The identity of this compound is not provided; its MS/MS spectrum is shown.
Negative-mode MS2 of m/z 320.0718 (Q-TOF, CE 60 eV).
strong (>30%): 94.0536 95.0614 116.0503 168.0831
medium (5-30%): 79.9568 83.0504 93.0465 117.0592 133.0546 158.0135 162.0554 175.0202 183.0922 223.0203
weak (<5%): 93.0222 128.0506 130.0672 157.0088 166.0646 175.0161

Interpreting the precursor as [M-H]- gives M = 320.0718 + 1.0073, i.e. 321.0791 Da.
Elemental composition C14H15N3O4S (+2.3 ppm, RDBE 9), picked from 73 formulas within 10 ppm.
The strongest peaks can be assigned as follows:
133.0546 C8H7NO-, loss of C6H7N2O3S
117.0592 C8H7N-, loss of C6H7N2O4S
116.0503 C8H6N-, loss of C6H8N2O4S
95.0614 C5H7N2-, loss of C9H7NO4S
94.0536 C5H6N2-, loss of C9H8NO4S
93.0465 C5H5N2-, loss of C9H9NO4S
79.9568 O3S-, loss of C14H14N3O
Annotated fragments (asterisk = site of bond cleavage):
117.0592 *c1cccc2c1N(*)CC2
116.0503 *c1cccc2c1N(*)CC2
95.0614 *c1cnn(C)c1C
94.0536 *c1cnn(C)c1C
Output: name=1-[(1,5-dimethyl-1H-pyrazol-4-yl)sulfonyl]-2,3-dihydro-1H-indole-7-carboxylic acid; formula=C14H15N3O4S; smiles=Cc1c(S(=O)(=O)N2CCc3cccc(C(=O)O)c32)cnn1C
